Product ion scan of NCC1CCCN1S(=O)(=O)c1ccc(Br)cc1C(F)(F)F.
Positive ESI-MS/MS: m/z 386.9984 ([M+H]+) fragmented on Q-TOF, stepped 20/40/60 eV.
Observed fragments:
# s >30%
222.937 [C7H3BrF3+] 369.972 [C12H12BrF3NO2S+] 386.999 [C12H15BrF3N2O2S+]
# m 5-30%
144.019 [C7H3F3+] 219.934 286.899 [C7H3BrF3O2S+] 295.919 [C8H5BrF2NO2S+]
CCS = 171.6
